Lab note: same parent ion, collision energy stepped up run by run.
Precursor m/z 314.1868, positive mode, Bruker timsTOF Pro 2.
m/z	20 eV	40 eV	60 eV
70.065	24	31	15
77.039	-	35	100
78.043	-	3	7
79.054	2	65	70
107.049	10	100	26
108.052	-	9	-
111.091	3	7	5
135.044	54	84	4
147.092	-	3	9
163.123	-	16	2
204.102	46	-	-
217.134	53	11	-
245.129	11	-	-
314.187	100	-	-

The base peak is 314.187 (C18H24N3O2+) when the collision energy is low and 77.039 (C6H5+) when it is high.
Q: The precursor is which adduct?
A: [M+H]+
Q: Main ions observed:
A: 217.134 C13H17N2O+; 204.102 C12H14NO2+; 163.123 C10H15N2+; 135.044 C8H7O2+; 107.049 C7H7O+; 79.054 C6H7+; 77.039 C6H5+; 70.065 C4H8N+
Q: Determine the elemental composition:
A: C18H23N3O2
Q: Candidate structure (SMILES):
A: Cc1nn(C)c(C)c1C1CCCN1C(=O)C1CC1c1ccco1
Q: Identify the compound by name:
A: 4-{1-[2-(furan-2-yl)cyclopropanecarbonyl]pyrrolidin-2-yl}-1,3,5-trimethyl-1H-pyrazole
